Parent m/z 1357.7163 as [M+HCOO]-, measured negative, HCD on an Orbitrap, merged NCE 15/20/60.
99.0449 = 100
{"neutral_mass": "1312.7180", "formula": "C67H108O25", "class": "Steroidal glycosides", "smiles": "CC=C(C)C(=O)OC1CC2C(CC=C3CC(OC4CC(OC)C(OC5CC(OC)C(OC6CC(OC)C(OC7CC(OC)C(OC8CC(OC)C(OC9OC(CO)C(O)C(O)C9O)C(C)O8)C(C)O7)C(C)O6)C(C)O5)C(C)O4)CCC32C)C2(O)CCC(C(C)=O)C12C"}
